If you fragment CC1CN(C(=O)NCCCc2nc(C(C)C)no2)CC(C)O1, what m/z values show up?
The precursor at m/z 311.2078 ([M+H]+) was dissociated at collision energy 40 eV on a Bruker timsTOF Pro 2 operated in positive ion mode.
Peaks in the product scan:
strong (>30%): 84.0452 98.0973 112.0402 116.1078 142.0868 196.1087
medium (5-30%): 69.0339 111.0563 114.0923
weak (<5%): 85.0764 86.0605 96.0818
CCS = 178.5
